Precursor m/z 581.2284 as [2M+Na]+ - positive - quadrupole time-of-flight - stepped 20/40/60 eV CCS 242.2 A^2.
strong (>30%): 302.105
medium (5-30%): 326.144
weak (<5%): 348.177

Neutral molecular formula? C14H15F2N3O.
